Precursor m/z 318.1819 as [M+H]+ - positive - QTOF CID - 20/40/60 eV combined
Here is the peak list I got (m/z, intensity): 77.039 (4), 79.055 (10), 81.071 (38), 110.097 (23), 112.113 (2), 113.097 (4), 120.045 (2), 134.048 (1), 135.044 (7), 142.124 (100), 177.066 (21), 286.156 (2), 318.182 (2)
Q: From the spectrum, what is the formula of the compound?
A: C17H23N3O3
Q: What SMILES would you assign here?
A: COc1ccccc1-c1nnc(CNC2CCCCC2OC)o1
